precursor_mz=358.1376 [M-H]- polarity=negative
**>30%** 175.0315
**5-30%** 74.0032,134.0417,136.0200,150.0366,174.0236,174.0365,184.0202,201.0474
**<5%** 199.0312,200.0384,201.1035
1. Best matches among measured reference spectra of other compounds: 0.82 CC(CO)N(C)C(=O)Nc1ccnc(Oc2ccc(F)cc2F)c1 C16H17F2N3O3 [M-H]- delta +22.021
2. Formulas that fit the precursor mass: C19H19F2N3O2 (+1.0 ppm), C12H25NO11 (+5.9 ppm), C9H23ClFN9OS (+8.3 ppm); 70 CHNOPSFCl formulas within 10 ppm
3. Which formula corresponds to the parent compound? C19H19F2N3O2
4. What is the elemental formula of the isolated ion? C19H18F2N3O2-
5. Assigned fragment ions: 201.1035 C12H13N2O-; 201.0474 C11H6FN2O-; 199.0312 C11H4FN2O-; 184.0202 C11H3FNO-; 74.0032 C5N-
6. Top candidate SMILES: O(c1cc(NC(=O)N2CCC3CCCC32)ccn1)c1ccc(F)cc1F
7. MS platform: Bruker timsTOF Pro 2
8. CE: 60 eV
9. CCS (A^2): 192.0
